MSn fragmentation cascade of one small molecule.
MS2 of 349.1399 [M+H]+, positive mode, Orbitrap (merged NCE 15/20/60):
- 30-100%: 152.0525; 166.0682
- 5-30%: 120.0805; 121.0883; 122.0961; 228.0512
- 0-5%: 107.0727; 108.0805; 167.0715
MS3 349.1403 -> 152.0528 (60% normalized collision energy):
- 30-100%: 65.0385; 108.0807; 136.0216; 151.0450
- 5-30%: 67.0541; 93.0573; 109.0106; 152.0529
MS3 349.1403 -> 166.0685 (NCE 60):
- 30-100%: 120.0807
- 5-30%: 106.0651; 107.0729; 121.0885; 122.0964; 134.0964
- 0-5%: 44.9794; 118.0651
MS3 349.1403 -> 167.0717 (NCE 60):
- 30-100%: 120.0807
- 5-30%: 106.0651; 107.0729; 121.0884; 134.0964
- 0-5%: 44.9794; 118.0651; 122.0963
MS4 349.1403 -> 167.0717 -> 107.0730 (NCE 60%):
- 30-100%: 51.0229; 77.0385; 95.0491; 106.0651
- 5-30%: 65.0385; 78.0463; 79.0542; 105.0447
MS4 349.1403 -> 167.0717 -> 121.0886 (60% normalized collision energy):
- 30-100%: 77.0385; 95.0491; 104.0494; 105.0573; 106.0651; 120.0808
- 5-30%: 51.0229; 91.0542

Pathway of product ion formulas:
C18H25N2OS2+ -(C10H15NOS)-> C8H10NS+
C18H25N2OS2+ -(C9H13NOS)-> C9H12NS+
formula: C18H24N2OS2
smiles: CN(C)c1ccc(SCOCSc2ccc(N(C)C)cc2)cc1
name: 4-{[({[4-(dimethylamino)phenyl]sulfanyl}methoxy)methyl]sulfanyl}-N,N-dimethylaniline
